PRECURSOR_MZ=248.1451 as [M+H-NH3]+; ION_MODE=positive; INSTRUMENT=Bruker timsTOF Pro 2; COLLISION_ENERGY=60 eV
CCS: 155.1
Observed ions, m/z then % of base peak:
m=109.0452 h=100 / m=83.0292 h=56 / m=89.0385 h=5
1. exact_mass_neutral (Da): 264.1638
2. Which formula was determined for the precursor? C15H19FNO+
3. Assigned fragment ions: 109.0452 C7H6F+, 89.0385 C7H5+
4. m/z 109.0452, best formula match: C7H6F+
5. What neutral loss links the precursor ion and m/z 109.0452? C8H13NO
6. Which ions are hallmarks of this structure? 109.0452 = fluorobenzyl
7. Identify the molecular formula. C15H21FN2O
8. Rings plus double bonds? 6
9. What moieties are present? amide; primary amine; benzene ring; aryl fluoride
10. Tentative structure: N(CC)(Cc1cccc(F)c1)C(=O)CC1(N)CCC1
